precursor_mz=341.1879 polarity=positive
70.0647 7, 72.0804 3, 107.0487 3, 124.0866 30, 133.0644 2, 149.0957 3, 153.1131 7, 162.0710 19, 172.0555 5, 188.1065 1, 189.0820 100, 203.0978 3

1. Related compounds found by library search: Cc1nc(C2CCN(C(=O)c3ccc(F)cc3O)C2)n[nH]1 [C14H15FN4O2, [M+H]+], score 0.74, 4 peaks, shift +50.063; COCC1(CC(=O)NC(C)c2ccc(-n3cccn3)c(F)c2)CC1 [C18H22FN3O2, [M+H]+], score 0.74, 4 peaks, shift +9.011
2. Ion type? [M+H]+
3. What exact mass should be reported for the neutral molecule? 340.1812
4. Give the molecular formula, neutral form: C18H21FN6
5. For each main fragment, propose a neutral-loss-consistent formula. 189.0820 C11H10FN2+, 172.0555 C11H7FN+, 162.0710 C10H9FN+, 153.1131 C7H13N4+, 124.0866 C6H10N3+
6. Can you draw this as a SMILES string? n1c(CN2CCc3[nH]cnc3C2c2ccc(F)cc2)c(C)nn1CC
7. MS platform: Orbitrap ID-X
8. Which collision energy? NCE 30
